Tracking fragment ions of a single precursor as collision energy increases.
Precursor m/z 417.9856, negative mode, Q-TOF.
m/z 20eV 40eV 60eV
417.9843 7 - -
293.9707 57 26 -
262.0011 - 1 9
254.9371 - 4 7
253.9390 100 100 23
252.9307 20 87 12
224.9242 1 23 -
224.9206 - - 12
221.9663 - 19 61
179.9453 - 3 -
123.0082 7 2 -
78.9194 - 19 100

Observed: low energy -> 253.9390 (C8H5BrN3S-) base peak; high energy -> 78.9194 (Br-) base peak.
ADDUCT: [M-H]-
FRAGMENTS: 293.9707 C11H9BrN3S-; 253.9390 C8H5BrN3S-; 221.9663 C8H5BrN3-; 78.9194 Br-
FORMULA: C17H14BrN3O3S
NAME: 2-({[5-(4-bromophenyl)-4-(prop-2-en-1-yl)-4H-1,2,4-triazol-3-yl]sulfanyl}methyl)-5-hydroxy-4H-pyran-4-one
SMILES: c1(-c2nnc(SCc3cc(=O)c(O)co3)n2CC=C)ccc(Br)cc1
